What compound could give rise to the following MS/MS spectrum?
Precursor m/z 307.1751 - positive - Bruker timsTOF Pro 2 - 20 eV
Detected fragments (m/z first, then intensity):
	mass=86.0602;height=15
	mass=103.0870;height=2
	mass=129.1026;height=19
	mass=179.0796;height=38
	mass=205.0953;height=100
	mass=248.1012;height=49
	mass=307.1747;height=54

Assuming [M+H]+, what neutral mass results? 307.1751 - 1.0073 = 306.1678 Da.
Formula: C13H21F3N4O, +3.5 ppm, RDBE 4 (one of 17 candidates at 10 ppm).
MS2 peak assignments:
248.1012 C10H13F3N3O+, loss of C3H9N
205.0953 C9H12F3N2+, loss of C4H10N2O
179.0796 C7H10F3N2+, loss of C6H12N2O
129.1026 C6H13N2O+, loss of C7H9F3N2
86.0602 C4H8NO+, loss of C9H14F3N3
Our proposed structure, CCN(C)C(=O)NC(C)c1c(C)nn(CC(F)(F)F)c1C, matches the formula C13H21F3N4O.
